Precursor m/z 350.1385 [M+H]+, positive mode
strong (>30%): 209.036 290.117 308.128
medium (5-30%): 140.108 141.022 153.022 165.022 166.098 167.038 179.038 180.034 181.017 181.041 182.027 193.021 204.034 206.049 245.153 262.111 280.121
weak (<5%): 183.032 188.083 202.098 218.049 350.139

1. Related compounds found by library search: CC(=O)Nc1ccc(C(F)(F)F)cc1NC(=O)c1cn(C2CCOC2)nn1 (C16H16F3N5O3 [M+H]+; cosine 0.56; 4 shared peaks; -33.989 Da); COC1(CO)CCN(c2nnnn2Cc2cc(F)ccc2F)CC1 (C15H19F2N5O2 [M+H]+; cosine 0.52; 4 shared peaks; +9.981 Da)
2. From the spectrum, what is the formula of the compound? C16H20ClN5O2
3. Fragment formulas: 308.128 C14H19ClN5O+; 290.117 C14H17ClN5+; 153.022 C7H6ClN2+
4. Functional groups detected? amide; benzene ring; aryl chloride
5. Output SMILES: CC(=O)Nc1ccc(Cl)cc1NC(=O)c1cn(CCC(C)C)nn1
6. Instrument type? Bruker timsTOF Pro 2
7. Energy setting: stepped 20/40/60 eV
8. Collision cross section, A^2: 182.4
